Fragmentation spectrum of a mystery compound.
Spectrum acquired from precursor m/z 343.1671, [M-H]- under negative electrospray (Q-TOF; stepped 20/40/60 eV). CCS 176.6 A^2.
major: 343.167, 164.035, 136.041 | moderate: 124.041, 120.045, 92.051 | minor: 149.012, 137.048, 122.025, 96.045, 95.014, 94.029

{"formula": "C19H24N2O4", "smiles": "COc1c(C)cc(CN(C)C(=O)Cn2c(C)cc(O)cc2=O)cc1C"}
